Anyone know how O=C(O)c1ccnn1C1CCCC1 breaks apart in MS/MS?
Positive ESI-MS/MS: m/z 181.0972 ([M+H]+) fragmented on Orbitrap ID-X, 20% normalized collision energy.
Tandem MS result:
Moderate: 69.0696 [C5H9+]. Major: 95.0237 [C4H3N2O+], 113.0343 [C4H5N2O2+].
